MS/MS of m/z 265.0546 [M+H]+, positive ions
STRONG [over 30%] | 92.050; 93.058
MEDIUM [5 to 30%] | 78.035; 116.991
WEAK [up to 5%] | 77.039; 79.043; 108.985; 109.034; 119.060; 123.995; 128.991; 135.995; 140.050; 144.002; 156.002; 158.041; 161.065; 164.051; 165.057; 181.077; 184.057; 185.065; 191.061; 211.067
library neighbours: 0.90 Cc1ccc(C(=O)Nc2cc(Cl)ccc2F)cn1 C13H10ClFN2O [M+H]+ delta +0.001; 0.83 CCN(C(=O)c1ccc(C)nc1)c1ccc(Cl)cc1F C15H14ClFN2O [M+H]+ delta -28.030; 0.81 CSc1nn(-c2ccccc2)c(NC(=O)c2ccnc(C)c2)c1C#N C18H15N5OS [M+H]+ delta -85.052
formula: C13H10ClFN2O
fragments: 144.002 C6H4ClFN+, 128.991 C6H3ClF+, 108.985 C6H2Cl+
name: N-(3-chloro-2-fluorophenyl)-6-methylpyridine-3-carboxamide
smiles: Cc1ccc(C(=O)Nc2cccc(Cl)c2F)cn1
instrument: Bruker timsTOF Pro 2
collision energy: 60 eV
ccs: 161.0
